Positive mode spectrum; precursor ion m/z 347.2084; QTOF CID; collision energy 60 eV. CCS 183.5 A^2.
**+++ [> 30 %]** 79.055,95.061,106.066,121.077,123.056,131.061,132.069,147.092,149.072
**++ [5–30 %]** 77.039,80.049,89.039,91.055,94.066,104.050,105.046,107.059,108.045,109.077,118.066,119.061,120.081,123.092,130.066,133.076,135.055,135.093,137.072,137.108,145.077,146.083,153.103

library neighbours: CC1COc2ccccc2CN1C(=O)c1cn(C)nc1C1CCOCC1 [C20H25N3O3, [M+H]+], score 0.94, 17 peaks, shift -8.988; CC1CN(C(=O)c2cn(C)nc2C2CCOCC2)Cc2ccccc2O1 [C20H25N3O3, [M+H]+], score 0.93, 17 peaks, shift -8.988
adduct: [M+H]+
neutral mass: 346.2005
formula: C18H26N4O3
groups: amide, lactam, piperidine, pyrazole
smiles: CN1CC2C(CCCN2C(=O)c2cn(C)nc2C2CCOCC2)C1=O
